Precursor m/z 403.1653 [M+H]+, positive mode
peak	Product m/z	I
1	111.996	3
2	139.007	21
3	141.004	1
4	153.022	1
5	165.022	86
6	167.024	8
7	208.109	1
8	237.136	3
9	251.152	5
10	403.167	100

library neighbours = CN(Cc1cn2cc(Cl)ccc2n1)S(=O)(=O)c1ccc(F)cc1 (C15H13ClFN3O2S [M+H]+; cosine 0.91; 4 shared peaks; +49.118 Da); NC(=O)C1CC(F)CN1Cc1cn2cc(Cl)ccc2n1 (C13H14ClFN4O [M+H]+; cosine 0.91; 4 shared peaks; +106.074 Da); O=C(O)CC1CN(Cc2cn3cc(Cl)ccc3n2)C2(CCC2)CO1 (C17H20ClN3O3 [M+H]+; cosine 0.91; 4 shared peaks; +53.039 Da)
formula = C19H23ClN6O2
fragments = 165.022 C8H6ClN2+
smiles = COCC(=O)Nc1c[nH]nc1C1CCCN(Cc2cn3cc(Cl)ccc3n2)C1
instrument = Bruker timsTOF Pro 2
collision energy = 20/40/60 eV combined
ccs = 199.8
